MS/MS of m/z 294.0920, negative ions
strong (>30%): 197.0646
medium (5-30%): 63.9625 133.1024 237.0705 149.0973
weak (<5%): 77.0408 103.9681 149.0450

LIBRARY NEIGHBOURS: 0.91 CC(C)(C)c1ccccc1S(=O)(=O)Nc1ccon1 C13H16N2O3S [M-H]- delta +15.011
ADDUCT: [M-H]-
NEUTRAL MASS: 295.0991
CANDIDATE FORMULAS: C13H17N3O3S (+0.7 ppm), C11H19FNO5P (+2.7 ppm), C16H13F4N (+2.9 ppm), C13H14FN3O4 (+8.3 ppm), C13H17F4NS (-8.5 ppm); 36 CHNOPSFCl formulas within 10 ppm
FORMULA: C13H17N3O3S
FRAGMENTS: 197.0646 C10H13O2S-; 133.1024 C10H13-; 77.0408 C6H5-; 63.9625 O2S-
RDBE: 7
NAME: 2-tert-butyl-N-(5-methyl-1,2,4-oxadiazol-3-yl)benzene-1-sulfonamide
SMILES: Cc1nc(NS(=O)(=O)c2ccccc2C(C)(C)C)no1
INSTRUMENT: Bruker timsTOF Pro 2
COLLISION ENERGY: 40 eV
CCS: 166.5
